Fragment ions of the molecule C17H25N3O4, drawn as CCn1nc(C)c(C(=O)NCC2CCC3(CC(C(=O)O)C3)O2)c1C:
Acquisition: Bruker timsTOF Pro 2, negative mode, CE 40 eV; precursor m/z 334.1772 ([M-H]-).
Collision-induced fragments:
[83.053,60] [95.061,208][C5H7N2-] [107.050,85][C7H7O-] [107.061,44][C6H7N2-] [111.083,29][C7H11O-] [123.082,157][C8H11O-] [123.092,615][C7H11N2-] [125.060,550][C7H9O2-] [166.094,60] [166.098,268][C8H12N3O-] [192.113,345][C10H14N3O-] [208.109,1000][C10H14N3O2-]
CCS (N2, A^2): 181.7
